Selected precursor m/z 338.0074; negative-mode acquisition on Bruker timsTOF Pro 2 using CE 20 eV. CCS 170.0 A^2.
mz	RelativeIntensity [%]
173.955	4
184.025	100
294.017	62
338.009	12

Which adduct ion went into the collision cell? [M-H]-. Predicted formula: C12H12ClF2NO4S. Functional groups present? carboxylic acid; sulfonamide; benzene ring; aryl chloride. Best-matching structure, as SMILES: O=C(O)c1cc(Cl)cc(S(=O)(=O)N(CC(F)F)C2CC2)c1.
